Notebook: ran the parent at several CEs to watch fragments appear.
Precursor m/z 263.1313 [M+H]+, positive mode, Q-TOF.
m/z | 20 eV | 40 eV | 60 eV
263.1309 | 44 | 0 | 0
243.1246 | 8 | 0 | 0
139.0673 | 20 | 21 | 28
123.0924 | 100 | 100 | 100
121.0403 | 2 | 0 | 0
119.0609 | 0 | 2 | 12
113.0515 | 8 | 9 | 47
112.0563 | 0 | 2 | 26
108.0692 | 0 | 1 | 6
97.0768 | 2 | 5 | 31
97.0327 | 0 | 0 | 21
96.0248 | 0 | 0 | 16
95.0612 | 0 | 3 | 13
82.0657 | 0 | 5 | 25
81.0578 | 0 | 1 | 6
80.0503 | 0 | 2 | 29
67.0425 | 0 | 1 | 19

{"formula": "C13H15FN4O", "name": "2-(3,5-dimethyl-1H-pyrazol-1-yl)-N-(3-fluoropyridin-4-yl)propanamide", "smiles": "O=C(Nc1ccncc1F)C(C)n1nc(C)cc1C"}
